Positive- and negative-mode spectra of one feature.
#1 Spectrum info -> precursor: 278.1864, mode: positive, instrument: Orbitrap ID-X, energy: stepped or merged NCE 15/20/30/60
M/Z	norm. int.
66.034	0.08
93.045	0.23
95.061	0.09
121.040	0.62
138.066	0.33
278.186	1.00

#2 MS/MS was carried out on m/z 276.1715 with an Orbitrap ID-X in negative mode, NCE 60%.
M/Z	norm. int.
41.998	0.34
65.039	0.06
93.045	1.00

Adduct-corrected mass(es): 277.1791 from 278.1864 as [M+H]+, 277.1788 from 276.1715 as [M-H]-.
What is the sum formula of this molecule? C15H23N3O2. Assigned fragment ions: from the [M+H]+ precursor, 138.066 C6H8N3O+; 121.040 C6H5N2O+; 95.061 C5H7N2+; 93.045 C5H5N2+; 66.034 C4H4N+. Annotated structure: Cc1nnccc1C(=O)NC1(CO)CCCCCCC1.
